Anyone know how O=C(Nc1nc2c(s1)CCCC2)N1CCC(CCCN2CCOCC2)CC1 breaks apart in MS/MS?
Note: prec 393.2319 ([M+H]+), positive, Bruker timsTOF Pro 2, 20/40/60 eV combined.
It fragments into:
(126.129 33) = C8H16N+
(153.012 4) = C6H5N2OS+
(181.044 86) = C8H9N2OS+
(196.170 3) = C12H22NO+
(213.197 100) = C12H25N2O+
(239.177 7) = C13H23N2O2+
(393.234 10) = C20H33N4O2S+
CCS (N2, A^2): 194.4
